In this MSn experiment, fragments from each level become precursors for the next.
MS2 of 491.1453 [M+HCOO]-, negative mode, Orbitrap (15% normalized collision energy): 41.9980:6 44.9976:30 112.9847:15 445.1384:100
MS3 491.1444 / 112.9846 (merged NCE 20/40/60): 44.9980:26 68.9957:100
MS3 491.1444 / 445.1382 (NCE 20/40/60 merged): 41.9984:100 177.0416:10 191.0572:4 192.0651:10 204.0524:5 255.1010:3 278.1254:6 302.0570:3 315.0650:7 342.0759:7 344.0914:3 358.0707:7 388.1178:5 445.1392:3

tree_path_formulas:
C21H24ClN6O6-, minus CH2O2 gives C20H22ClN6O4-
{"formula": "C20H23ClN6O4", "smiles": "Cn1c(=O)n(Cc2ccc(Cl)cc2)c(=O)c2c1nc(CN1CCOCC1)n2CC(N)=O"}
